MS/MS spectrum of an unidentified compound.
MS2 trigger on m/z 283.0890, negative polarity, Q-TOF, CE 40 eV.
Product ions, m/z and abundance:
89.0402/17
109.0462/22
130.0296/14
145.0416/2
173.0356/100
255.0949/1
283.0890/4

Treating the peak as [M-H]- leaves a neutral of 283.0890 + 1.0073 = 284.0963 Da.
Within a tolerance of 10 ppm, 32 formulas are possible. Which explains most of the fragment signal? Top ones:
C16H13FN2O2 +0.6 ppm, 100%
C13H14F2N2O3 -3.4 ppm, 100%
C9H10F2N8O +6.0 ppm, 100%
Fragment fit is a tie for C16H13FN2O2 and C13H14F2N2O3. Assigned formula C16H13FN2O2 (+0.6 ppm, RDBE 11).
Sub-formulas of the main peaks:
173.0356 C9H5N2O2-, loss of C7H7F
130.0296 C8H4NO-, loss of C8H8FNO
109.0462 C7H6F-, loss of C9H6N2O2
89.0402 C7H5-, loss of C9H7FN2O2
Identified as Cc1ccc(C(=O)Nc2ccc3c(c2)CC(=O)N3)cc1F (molecular formula C16H13FN2O2).
